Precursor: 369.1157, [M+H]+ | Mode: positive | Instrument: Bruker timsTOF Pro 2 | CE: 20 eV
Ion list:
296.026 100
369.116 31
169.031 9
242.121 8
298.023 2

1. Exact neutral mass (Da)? 368.1074
2. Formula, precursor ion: C16H22ClN4O2S+
3. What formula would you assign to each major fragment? 296.026 C12H11ClN3O2S+
4. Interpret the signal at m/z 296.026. C12H11ClN3O2S+
5. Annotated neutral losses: C4H11N (diethylamine) to 296.026
6. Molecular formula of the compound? C16H21ClN4O2S
7. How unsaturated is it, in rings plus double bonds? 8
8. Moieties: amide, thioether, benzene ring, aryl chloride
9. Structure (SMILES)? CCN(CC)C(=O)CSc1nnc(COc2ccccc2Cl)n1C
